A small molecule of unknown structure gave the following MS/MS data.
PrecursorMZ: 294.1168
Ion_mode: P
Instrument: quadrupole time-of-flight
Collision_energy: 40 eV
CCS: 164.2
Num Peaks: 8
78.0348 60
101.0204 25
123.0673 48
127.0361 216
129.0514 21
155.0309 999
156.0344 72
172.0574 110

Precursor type [M+H]+; M(neutral) = 294.1168 - 1.0073 = 293.1095 Da.
Accurate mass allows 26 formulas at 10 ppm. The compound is C13H13F2N5O (+2.4 ppm, 9 rings plus double bonds).
Candidate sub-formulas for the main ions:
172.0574 C8H8F2NO+, loss of C5H6N4
155.0309 C8H5F2O+, loss of C5H9N5
127.0361 C7H5F2+, loss of C6H9N5O
Fragment-to-structure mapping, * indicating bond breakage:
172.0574 *NC(=O)c1cc(F)c(C)cc1F
155.0309 *C(=O)c1cc(F)c(C)cc1F
127.0361 *c1cc(F)c(C)cc1F
On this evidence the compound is N-[cyclopropyl(2H-1,2,3,4-tetrazol-5-yl)methyl]-2,5-difluoro-4-methylbenzamide (C13H13F2N5O), SMILES C(=O)(NC(c1nn[nH]n1)C1CC1)c1cc(F)c(C)cc1F.
